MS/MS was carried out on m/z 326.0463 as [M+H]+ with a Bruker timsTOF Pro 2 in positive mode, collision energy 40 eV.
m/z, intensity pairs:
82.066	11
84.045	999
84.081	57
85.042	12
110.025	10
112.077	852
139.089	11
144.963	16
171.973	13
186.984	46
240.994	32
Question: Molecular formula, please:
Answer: C14H13Cl2N3O2
Question: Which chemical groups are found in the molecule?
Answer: lactam, benzene ring, aryl chloride
Question: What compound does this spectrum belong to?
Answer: 4-[3-(3,5-dichlorophenyl)-1,2,4-oxadiazol-5-yl]-1-ethylpyrrolidin-2-one
Question: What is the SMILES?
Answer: CCN1CC(c2nc(-c3cc(Cl)cc(Cl)c3)no2)CC1=O
